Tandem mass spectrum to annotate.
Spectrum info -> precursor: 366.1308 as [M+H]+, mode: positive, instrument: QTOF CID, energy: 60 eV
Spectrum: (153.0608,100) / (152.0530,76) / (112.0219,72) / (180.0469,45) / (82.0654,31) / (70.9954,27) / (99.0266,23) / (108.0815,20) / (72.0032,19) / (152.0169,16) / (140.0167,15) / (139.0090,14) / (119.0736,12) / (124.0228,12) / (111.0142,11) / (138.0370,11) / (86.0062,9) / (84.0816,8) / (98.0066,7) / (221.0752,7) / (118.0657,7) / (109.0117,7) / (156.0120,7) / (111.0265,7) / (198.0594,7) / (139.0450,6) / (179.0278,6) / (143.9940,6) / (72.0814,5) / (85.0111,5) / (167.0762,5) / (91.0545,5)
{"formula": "C17H23N3O2S2", "smiles": "C1CC1N(C)C(=O)C1CSCN1C(=O)c1sc(CC2CC2)nc1C"}
